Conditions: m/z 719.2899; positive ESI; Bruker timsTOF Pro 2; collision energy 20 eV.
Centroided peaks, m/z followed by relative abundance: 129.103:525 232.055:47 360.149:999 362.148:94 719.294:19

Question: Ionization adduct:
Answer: [2M+H]+
Question: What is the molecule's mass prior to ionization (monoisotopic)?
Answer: 359.1416
Question: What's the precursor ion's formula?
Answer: C34H43N10O4S2+
Question: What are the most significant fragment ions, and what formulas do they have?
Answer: 232.055 C11H10N3OS+, 129.103 C6H13N2O+
Question: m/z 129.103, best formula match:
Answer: C6H13N2O+
Question: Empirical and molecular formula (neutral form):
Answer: C17H21N5O2S
Question: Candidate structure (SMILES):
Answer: Cc1cc(C)cc(-c2nnc(NC(=O)NC3CCC(=O)N(C)C3)s2)c1
Question: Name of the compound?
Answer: 3-[5-(3,5-dimethylphenyl)-1,3,4-thiadiazol-2-yl]-1-(1-methyl-6-oxopiperidin-3-yl)urea
